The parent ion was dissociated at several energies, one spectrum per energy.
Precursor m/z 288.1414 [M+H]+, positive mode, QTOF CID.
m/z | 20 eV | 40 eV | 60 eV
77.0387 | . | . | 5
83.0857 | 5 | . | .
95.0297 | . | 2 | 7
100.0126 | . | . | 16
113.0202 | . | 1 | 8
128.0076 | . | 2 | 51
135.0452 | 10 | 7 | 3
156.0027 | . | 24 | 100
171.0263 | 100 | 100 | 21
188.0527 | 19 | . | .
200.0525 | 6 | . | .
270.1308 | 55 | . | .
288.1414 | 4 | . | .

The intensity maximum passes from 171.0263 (C8H5F2O2+) at low energy to 156.0027 (C7H2F2O2+) at high energy.
{"fragments": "270.1308 C14H18F2NO2+; 188.0527 C8H8F2NO2+; 171.0263 C8H5F2O2+; 156.0027 C7H2F2O2+; 128.0076 C6H2F2O+; 100.0126 C5H2F2+", "formula": "C14H19F2NO3", "smiles": "COc1c(F)ccc(F)c1C(=O)NCCC(O)C(C)C"}
